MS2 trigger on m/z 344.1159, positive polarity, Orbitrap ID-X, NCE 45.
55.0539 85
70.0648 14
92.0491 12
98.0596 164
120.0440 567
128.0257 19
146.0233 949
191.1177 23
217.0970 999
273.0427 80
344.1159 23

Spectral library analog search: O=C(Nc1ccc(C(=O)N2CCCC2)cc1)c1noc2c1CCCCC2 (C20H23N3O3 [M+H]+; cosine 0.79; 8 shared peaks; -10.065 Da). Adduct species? [M+H]+. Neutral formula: C18H18ClN3O2. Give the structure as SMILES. O=C(Nc1ccc(C(=O)N2CCCC2)cc1)Nc1cccc(Cl)c1. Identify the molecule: N-(3-chlorophenyl)-N'-[4-(1-pyrrolidinylcarbonyl)phenyl]urea.
